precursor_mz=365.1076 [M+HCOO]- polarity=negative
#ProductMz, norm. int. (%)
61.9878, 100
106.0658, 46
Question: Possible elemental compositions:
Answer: C10H12N10O3 (0.0 ppm), C18H16N4S (-0.5 ppm), C15H22F2OS2 (+4.3 ppm), C15H23ClFO2P (-4.5 ppm); 29 CHNOPSFCl formulas within 5 ppm
Question: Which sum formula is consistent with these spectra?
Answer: C18H16N4S
Question: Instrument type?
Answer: Orbitrap ID-X
Question: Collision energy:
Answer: NCE 60
